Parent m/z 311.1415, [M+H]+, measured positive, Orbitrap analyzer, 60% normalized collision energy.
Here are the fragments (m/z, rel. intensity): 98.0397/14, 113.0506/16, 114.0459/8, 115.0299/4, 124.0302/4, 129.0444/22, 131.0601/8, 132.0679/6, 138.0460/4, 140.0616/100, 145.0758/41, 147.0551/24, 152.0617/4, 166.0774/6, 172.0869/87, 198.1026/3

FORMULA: C16H15FN6
SMILES: Fc1cnc(N2CCN(c3cnc4ccccc4n3)CC2)nc1
NAME: 2-[4-(5-Fluoropyrimidin-2-yl)piperazin-1-yl]quinoxaline
